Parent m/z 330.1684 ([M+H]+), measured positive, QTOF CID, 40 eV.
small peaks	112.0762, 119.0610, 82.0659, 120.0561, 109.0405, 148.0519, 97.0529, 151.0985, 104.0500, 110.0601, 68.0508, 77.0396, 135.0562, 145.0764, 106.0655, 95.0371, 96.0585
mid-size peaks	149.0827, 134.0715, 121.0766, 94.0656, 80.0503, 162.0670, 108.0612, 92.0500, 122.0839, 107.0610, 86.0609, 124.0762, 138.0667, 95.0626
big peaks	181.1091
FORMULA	C15H19N7O2
SMILES	COC1CN(Cc2cc(-c3cnn(C)c3)no2)CC1c1c[nH]nn1
